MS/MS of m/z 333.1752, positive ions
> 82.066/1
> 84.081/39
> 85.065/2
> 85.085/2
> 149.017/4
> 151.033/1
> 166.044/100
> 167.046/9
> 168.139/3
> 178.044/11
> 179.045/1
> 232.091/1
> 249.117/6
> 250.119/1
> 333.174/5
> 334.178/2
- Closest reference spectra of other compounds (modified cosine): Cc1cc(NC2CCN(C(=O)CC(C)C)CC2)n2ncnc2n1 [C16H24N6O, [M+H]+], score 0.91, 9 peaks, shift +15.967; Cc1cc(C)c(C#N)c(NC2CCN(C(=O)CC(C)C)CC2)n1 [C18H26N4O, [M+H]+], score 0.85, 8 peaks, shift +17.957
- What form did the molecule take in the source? [M+H]+
- Neutral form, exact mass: 332.1671
- Chemical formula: C17H24N4OS
- Structure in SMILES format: Cc1csc2ncnc(NC3CCN(C(=O)CC(C)C)CC3)c12
- Which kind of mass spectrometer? Bruker timsTOF Pro 2
- Which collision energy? 40 eV
- Collision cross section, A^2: 181.8
